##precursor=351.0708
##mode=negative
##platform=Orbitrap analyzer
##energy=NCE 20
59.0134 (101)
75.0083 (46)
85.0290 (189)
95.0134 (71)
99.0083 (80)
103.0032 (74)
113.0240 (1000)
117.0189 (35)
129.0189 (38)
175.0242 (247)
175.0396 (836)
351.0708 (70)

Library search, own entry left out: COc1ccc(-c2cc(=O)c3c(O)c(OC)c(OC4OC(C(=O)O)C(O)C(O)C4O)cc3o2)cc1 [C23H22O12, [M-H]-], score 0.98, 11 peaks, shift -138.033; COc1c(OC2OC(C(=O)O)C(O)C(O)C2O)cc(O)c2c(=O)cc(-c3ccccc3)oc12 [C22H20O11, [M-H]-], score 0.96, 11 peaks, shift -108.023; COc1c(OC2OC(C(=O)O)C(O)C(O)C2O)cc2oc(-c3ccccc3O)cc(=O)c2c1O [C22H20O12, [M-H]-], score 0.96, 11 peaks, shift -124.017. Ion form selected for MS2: [M-H]-. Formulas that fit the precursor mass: C17H17FO5S (0.0 ppm), C9H21FN2O7S2 (+1.9 ppm), C16H16O9 (-3.9 ppm), C13H11ClF2N8 (+5.0 ppm); 65 CHNOPSFCl formulas within 5 ppm. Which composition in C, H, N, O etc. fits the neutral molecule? C16H16O9. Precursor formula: C16H15O9-. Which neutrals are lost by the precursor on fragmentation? C6H8O6 (an anhydro-hexuronic acid) to 175.0396. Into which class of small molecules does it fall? Coumarin glycosides. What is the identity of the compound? 4-Methylumbelliferylglucuronide. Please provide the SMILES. O=c1cc(C)c2ccc(OC3OC(C(=O)O)C(O)C(O)C3O)cc2o1.
